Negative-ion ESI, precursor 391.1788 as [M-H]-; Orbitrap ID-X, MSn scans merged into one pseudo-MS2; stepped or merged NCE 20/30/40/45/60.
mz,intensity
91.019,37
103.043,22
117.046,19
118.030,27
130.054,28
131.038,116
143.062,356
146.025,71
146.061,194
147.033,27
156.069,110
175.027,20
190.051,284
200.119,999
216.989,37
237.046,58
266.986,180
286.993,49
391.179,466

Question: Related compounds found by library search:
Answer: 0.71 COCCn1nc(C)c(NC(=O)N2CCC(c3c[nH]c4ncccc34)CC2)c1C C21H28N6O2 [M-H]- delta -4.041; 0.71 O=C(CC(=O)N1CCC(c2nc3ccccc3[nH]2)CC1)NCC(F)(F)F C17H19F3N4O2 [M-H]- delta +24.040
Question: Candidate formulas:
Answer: C12H25FN10O2S (-1.5 ppm), C13H31Cl2FN6O2 (-2.2 ppm), C22H24N4O3 (+3.2 ppm); 46 CHNOPSFCl formulas within 5 ppm
Question: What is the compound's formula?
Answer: C22H24N4O3
Question: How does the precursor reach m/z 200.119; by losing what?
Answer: C10H9NO3
Question: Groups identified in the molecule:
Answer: amide, methoxy, benzene ring, pyridine, piperidine
Question: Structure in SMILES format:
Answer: N1(C(=O)CNC(=O)c2cccc(OC)c2)CCC(c2c[nH]c3ncccc23)CC1
